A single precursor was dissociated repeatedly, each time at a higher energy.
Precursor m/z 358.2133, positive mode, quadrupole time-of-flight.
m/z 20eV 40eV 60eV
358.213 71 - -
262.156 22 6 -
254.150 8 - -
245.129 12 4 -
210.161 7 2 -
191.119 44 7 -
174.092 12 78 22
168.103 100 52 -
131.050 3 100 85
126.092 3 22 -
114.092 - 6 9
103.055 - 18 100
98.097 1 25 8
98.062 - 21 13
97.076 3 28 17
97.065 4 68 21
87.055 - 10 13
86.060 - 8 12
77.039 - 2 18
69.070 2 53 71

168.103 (C9H14NO2+) rules the low-energy spectrum, and 103.055 (C8H7+) rules the high-energy one.
Adduct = [M+H]+
Fragments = 262.156 C14H20N3O2+; 245.129 C14H17N2O2+; 191.119 C11H15N2O+; 174.092 C11H12NO+; 168.103 C9H14NO2+; 131.050 C9H7O+; 126.092 C7H12NO+; 103.055 C8H7+
Formula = C20H27N3O3
Smiles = O=C1CC(c2ccccc2)N(C(=O)CCNC(=O)C2CCCC2)CCN1
